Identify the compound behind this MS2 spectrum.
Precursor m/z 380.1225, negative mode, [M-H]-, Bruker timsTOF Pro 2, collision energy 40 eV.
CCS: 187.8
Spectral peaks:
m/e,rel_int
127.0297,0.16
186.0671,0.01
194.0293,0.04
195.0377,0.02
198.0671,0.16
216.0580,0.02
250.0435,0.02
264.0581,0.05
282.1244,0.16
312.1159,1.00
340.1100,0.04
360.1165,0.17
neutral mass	381.1300
neutral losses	FH (hydrogen fluoride) to 360.1165
formula	C18H18F3N3O3
groups	amide; benzene ring; furan; imidazole; trifluoromethyl
smiles	c1cc(C)c(CN(CC)C(=O)c2ccc3c(c2)[nH]c(=O)n3CC(F)(F)F)o1
